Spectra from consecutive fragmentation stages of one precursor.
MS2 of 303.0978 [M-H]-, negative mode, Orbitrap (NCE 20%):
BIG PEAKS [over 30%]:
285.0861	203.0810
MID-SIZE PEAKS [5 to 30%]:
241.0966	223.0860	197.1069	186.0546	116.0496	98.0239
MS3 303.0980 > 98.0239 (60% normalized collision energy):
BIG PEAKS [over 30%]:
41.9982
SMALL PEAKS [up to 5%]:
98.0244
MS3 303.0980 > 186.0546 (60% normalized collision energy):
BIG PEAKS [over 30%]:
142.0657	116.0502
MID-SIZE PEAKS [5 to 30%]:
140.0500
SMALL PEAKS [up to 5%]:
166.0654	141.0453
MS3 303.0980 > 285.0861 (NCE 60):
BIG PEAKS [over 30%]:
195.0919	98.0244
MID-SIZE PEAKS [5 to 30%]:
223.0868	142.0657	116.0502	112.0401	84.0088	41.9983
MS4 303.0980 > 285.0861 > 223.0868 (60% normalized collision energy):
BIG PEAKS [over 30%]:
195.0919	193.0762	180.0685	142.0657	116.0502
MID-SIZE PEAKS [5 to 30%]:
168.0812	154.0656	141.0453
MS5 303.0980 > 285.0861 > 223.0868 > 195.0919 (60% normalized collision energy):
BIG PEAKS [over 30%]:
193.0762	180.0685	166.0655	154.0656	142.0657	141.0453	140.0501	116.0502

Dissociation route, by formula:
C15H15N2O5- -(C11H11NO3)-> C4H4NO2-
C15H15N2O5- -(C4H7NO3)-> C11H8NO2-
C15H15N2O5- -(H2O)-> C15H13N2O4- -(CH2O3)-> C14H11N2O- -(CO)-> C13H11N2-
Q: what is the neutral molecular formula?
C15H16N2O5
Identify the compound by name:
N-(3-carboxypropanoyl)tryptophan
Proposed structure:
O=C(O)CCC(=O)NC(Cc1c[nH]c2ccccc12)C(=O)O
Which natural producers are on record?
Glycine max
